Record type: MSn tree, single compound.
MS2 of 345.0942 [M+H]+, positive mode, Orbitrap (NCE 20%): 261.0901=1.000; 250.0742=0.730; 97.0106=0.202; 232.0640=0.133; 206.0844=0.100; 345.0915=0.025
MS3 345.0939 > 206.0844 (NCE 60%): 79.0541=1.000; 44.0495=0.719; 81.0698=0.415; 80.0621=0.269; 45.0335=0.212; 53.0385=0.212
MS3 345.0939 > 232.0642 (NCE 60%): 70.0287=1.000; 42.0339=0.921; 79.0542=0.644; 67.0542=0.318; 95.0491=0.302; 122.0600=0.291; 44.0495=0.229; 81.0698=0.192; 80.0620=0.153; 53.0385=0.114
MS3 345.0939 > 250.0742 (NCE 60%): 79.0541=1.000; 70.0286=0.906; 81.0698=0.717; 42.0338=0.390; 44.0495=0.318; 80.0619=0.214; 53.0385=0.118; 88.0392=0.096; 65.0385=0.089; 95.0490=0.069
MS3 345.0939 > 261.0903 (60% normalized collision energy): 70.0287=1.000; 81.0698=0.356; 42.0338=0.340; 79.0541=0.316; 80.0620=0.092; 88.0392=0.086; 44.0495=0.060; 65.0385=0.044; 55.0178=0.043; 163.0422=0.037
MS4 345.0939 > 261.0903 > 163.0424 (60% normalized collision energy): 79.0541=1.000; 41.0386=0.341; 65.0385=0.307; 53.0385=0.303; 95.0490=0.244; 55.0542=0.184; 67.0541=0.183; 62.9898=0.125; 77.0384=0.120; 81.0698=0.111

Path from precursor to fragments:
C14H21N2O4S2+ -(C6H5NOS)-> C8H16NO3S+
C14H21N2O4S2+ -(C5H7NS)-> C9H14NO4S+
C14H21N2O4S2+ -(C4H4S)-> C10H17N2O4S+ -(C4H6N2O)-> C6H11O3S+
Which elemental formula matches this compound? C14H20N2O4S2. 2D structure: C1N(C(=O)NCc2cccs2)CCOC12CCS(=O)(=O)CC2.
